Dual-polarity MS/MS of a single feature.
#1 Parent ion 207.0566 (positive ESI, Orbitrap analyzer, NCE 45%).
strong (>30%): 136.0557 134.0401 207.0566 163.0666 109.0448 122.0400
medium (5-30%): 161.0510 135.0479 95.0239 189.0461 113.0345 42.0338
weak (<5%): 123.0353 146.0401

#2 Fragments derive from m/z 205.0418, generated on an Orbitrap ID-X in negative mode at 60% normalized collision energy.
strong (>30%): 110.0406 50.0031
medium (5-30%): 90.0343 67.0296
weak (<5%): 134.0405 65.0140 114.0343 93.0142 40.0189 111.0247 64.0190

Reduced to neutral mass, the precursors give 206.0493 from 207.0566 as [M+H]+; 206.0491 from 205.0418 as [M-H]-.
1. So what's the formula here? C10H7FN2O2
2. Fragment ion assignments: from the [M+H]+ precursor, 189.0461 C10H6FN2O+; 163.0666 C9H8FN2+; 161.0510 C9H6FN2+; 109.0448 C7H6F+; 95.0239 C4H3N2O+
3. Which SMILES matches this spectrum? n1(-c2ccc(F)cc2)cncc1C(=O)O
